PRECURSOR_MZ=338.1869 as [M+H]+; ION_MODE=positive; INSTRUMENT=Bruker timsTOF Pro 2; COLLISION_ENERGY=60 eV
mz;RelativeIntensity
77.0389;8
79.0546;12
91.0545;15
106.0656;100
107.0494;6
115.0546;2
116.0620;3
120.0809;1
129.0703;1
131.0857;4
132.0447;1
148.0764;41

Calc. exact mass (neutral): 337.1790. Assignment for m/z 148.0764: C9H10NO+. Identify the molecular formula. C20H23N3O2. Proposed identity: N-[(3-acetamidophenyl)methyl]-3-methyl-2-phenylazetidine-1-carboxamide. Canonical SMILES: CC(=O)Nc1cccc(CNC(=O)N2CC(C)C2c2ccccc2)c1.
